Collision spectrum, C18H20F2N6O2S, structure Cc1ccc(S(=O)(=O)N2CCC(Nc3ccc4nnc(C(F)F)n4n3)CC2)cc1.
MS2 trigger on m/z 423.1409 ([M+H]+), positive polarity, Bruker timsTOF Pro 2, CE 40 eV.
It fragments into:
strong (>30%): 91.055 155.016 186.059 [C6H6F2N5+] 423.142 [C18H21F2N6O2S+]
medium (5-30%): 80.050 82.066 [C5H8N+] 166.053 [C6H5FN5+] 171.048 [C6H5F2N4+] 184.044 [C6H4F2N5+] 188.075 212.075 [C8H8F2N5+] 225.084 236.076 [C10H8F2N5+] 238.090 [C10H10F2N5+] 267.118
weak (<5%): 224.076
Ion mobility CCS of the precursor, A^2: 199.3
